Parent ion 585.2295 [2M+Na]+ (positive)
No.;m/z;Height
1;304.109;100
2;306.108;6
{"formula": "C13H19N3O2S", "instrument": "Bruker timsTOF Pro 2", "collision_energy": "40 eV", "ccs": "241.1"}
